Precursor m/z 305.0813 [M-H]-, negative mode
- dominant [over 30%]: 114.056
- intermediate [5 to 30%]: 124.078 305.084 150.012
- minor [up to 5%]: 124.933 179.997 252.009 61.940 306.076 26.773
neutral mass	306.0884
candidate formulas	C14H15ClN4O2 (+0.7 ppm), C17H16F2OS (-1.4 ppm), C19H14O4 (-2.1 ppm), C10H16FN4O4P (-2.4 ppm), C10H13F3N6S (+3.7 ppm); 66 CHNOPSFCl formulas within 10 ppm
formula	C14H15ClN4O2
precursor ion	C14H14ClN4O2-
fragments	114.056 C5H8NO2-
smiles	O=C(O)C1CCCN1Cc1cn(-c2ccc(Cl)cc2)nn1
instrument	Bruker timsTOF Pro 2
collision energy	20 eV
ccs	180.0
